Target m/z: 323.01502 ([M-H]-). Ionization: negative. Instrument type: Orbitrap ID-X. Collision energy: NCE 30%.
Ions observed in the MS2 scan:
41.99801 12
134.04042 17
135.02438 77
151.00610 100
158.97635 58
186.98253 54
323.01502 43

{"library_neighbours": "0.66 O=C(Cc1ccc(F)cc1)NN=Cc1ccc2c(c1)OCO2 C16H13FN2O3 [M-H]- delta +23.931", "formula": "C15H11Cl2FN2O", "fragments": "151.00610 C7H4ClN2-; 41.99801 CNO-", "diagnostic_ions": "41.99801 = cyanate", "groups": "amide, benzene ring, aryl fluoride, aryl chloride", "smiles": "O=C(Cc1ccc(F)cc1)NN=Cc1ccc(Cl)cc1Cl"}
